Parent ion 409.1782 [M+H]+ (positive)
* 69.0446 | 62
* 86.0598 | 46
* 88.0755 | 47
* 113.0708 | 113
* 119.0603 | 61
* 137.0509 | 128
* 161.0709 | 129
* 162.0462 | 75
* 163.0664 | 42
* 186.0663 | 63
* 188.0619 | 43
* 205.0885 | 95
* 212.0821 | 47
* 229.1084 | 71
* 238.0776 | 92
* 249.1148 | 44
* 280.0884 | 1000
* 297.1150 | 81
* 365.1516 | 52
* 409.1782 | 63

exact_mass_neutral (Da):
408.1710
Possible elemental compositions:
C21H21FN6O2 (-0.2 ppm), C14H31Cl2FN4O4 (+0.7 ppm), C15H28F4N2O4S (+0.8 ppm); 74 CHNOPSFCl formulas within 5 ppm
Neutral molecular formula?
C21H21FN6O2
Putative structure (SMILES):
c1(Nc2nc(Nc3cccc(F)c3)nc(N3CCOCC3)n2)cccc(C(C)=O)c1
Instrument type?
Orbitrap ID-X
Collision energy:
60% (normalized)
